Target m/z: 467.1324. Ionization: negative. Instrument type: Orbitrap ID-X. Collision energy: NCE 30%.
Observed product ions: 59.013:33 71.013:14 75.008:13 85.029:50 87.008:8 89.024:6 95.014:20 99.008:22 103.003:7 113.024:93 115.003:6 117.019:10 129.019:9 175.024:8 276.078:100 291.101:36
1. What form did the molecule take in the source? [M-H]-
2. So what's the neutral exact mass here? 468.1420
3. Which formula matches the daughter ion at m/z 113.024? C5H5O3-
4. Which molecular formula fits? C25H24O9
5. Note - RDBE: 14
6. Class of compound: Benzenoids > Benzene and substituted derivatives > Terphenyls
7. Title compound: Echoside B
8. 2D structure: COc1c(-c2ccccc2)cc(OC2OC(C(=O)O)C(O)C(O)C2O)c(-c2ccccc2)c1O
